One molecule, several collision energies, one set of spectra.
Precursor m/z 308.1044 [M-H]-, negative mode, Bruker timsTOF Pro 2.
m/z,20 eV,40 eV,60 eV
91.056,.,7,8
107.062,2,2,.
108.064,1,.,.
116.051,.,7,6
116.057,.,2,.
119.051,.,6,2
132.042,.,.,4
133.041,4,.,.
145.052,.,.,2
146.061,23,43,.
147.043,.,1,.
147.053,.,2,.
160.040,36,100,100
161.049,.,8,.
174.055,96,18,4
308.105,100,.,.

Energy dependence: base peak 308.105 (C17H14N3O3-) at low CE -> 160.040 (C9H6NO2-) at high CE.
FORMULA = C17H15N3O3
SMILES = O=C1c2cc(C)ccc2C(=O)N1CC(=O)Nc1cnccc1C
